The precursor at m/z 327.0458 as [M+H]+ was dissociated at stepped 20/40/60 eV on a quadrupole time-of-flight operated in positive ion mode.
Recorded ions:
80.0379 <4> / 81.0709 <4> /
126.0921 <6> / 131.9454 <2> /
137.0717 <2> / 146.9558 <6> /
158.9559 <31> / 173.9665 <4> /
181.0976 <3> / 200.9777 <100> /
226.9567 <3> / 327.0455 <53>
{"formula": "C12H15BrN4O2", "smiles": "c1nn(Cc2noc(C3CCOC(C)C3)n2)cc1Br", "name": "3-[(4-bromo-1H-pyrazol-1-yl)methyl]-5-(2-methyloxan-4-yl)-1,2,4-oxadiazole"}
